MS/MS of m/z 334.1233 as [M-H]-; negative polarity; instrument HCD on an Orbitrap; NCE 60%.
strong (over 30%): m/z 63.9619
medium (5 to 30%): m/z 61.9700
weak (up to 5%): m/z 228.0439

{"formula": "C16H21N3O3S", "fragments": "63.9619 O2S-, 61.9700 NOS-", "smiles": "Cc1cccc(CS(=O)(=O)Nc2cnn(C3CCOCC3)c2)c1"}
